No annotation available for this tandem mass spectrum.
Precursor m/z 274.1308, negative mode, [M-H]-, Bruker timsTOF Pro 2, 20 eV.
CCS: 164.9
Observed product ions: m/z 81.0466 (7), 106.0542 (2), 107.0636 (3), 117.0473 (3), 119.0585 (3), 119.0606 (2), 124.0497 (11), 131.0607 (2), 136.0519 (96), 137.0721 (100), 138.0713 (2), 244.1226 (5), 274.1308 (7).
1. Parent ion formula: C13H16N5O2-
2. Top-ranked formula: C13H17N5O2
3. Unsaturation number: 8
4. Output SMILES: Cc1[nH]ncc1C(=O)NCC1CCOC1c1cn[nH]c1
